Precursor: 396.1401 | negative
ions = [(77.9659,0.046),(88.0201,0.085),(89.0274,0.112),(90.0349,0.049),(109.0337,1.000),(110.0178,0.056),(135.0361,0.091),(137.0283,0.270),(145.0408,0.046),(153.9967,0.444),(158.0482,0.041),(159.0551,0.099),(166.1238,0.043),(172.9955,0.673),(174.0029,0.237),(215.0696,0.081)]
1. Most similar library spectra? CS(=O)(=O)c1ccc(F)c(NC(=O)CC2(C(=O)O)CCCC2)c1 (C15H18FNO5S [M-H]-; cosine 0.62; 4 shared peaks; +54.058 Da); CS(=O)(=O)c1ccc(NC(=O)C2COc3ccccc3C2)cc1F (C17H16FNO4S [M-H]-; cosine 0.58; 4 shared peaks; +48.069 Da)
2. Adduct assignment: [M-H]-
3. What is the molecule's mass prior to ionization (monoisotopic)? 397.1472
4. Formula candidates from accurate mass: C18H24FN3O4S (+0.6 ppm), C14H23N9OS2 (+1.7 ppm), C14H23F3N5O3P (-4.2 ppm), C18H19N7O4 (-6.2 ppm), C16H32NO4PS2 (-9.2 ppm); 120 CHNOPSFCl formulas within 10 ppm
5. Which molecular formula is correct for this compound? C18H24FN3O4S
6. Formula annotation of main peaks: 174.0029 C6H5FNO2S-; 172.9955 C6H4FNO2S-; 166.1238 C10H16NO-; 159.0551 C9H7N2O-; 153.9967 C6H4NO2S-; 90.0349 C6H4N-; 77.9659 NO2S-
7. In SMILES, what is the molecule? C(=O)(c1ccc(S(N)(=O)=O)cc1F)N1CCNC(=O)C1CC1CCCCC1
8. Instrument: Bruker timsTOF Pro 2
9. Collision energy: 60 eV
10. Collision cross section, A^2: 201.0
